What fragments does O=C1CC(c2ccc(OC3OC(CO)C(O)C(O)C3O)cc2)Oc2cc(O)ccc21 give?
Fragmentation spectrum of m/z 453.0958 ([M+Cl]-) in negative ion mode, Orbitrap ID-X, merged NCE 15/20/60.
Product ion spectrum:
# S >30%
417.117 [C21H21O9-],119.050 [C8H7O-],255.065,135.008 [C7H3O3-]
# M 5-30%
153.019,91.018 [C6H3O-]
